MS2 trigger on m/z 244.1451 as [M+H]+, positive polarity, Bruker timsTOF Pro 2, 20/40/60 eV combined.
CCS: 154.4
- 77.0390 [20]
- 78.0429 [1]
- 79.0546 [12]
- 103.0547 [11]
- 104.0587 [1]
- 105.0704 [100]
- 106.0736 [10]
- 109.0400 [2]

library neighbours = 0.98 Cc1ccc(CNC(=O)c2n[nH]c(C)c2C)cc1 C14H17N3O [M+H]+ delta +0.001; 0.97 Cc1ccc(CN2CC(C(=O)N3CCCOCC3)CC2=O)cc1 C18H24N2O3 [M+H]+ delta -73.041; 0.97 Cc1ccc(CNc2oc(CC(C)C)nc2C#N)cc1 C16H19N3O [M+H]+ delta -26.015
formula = C14H17N3O
diagnostic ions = 77.0390 = phenyl
smiles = Cc1cc(C(=O)N(C)Cc2ccccc2C)[nH]n1
